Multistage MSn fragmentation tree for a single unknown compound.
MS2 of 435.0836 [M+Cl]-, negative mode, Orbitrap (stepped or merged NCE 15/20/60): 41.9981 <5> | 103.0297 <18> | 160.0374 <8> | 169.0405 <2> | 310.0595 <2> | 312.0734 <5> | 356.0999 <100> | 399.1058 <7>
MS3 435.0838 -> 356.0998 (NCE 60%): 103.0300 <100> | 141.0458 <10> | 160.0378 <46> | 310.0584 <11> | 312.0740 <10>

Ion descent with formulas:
C20H15ClF3N4O2- -(CH2ClNO)-> C19H13F3N3O-
formula	C20H15F3N4O2
class	Benzenoids > Benzene and substituted derivatives > Trifluoromethylbenzenes
smiles	CC(=O)C1=C(C)N(c2cccc(C(F)(F)F)c2)C(=O)NC1c1ccc(C#N)nc1
